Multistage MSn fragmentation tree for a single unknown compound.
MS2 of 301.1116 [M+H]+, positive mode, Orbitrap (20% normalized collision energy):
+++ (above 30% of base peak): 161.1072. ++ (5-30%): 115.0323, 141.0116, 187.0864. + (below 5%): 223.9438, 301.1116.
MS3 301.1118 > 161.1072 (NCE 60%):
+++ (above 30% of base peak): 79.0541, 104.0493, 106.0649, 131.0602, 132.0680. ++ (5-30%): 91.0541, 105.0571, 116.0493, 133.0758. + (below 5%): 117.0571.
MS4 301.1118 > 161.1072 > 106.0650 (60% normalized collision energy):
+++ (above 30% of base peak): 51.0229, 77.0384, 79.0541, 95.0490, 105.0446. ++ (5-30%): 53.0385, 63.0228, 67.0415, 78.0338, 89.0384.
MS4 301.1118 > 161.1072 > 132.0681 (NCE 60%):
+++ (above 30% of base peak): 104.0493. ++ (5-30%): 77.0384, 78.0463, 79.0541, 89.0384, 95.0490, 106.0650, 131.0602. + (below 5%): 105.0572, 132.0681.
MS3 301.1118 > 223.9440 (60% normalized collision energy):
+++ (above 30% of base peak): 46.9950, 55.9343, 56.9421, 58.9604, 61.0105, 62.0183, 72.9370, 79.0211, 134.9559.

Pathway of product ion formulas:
C15H17N4OS+ -(C5H4N2OS)-> C10H13N2+ -(C3H5N)-> C7H8N+
C15H17N4OS+ -(C5H4N2OS)-> C10H13N2+ -(C2H5)-> C8H8N2+
Suggest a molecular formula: C15H16N4OS. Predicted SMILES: CCn1cc(NC(=O)Nc2nc(C)cs2)c2ccccc21.
